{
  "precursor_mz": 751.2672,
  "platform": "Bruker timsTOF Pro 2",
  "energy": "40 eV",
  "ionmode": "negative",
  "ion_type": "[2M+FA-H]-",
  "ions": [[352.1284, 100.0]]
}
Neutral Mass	353.1351
Formula	C17H18F3N3O2
Fragments	352.1284 C17H17F3N3O2-
